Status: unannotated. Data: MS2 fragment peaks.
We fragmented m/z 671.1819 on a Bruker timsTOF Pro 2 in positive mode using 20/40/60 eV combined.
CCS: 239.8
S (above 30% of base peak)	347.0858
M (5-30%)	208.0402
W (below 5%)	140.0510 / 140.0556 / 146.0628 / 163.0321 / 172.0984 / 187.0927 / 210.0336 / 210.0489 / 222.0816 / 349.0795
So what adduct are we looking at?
[2M+Na]+
Mass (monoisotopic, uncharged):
324.0966
Elemental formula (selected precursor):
C30H40N4NaO4S4+
Which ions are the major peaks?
347.0858 C15H20N2NaO2S2+, 208.0402 C8H11NNaO2S+
Can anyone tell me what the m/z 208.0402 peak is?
C8H11NNaO2S+
Which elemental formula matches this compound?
C15H20N2O2S2
Number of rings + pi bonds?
7
Which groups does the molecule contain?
sulfonamide; benzene ring; thiazole
Annotation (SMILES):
Cc1cccc(CS(=O)(=O)NC(C)(C)c2nc(C)cs2)c1
